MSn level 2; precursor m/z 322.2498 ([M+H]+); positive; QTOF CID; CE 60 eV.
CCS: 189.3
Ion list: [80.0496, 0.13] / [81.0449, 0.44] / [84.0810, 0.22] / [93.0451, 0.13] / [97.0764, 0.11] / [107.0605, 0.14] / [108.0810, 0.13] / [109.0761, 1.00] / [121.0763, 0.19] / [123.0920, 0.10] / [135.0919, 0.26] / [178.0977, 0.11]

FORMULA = C18H31N3O2
GROUPS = amide; alcohol; piperidine; pyrazole
SMILES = CCn1cc(C2CCN(C(=O)CC(O)CC(C)(C)C)CC2)cn1
